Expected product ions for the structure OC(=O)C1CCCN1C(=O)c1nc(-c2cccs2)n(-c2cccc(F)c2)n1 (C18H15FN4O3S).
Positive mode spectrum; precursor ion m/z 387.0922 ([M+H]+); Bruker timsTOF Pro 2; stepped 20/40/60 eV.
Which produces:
HIGH: 272.029 [C13H7FN3OS+], 387.093 [C18H16FN4O3S+], 341.087 [C17H14FN4OS+], 135.036 | MID: 95.030 [C6H4F+], 107.030
Ion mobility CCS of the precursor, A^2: 188.1
